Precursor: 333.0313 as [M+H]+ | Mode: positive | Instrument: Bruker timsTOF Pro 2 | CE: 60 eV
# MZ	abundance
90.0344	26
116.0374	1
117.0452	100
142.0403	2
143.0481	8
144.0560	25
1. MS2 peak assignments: 144.0560 C8H6N3+; 90.0344 C6H4N+
2. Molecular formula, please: C15H10Cl2N4O
3. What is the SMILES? O=C(Nc1cc(Cl)ccc1Cl)c1cccc(-n2cccn2)n1
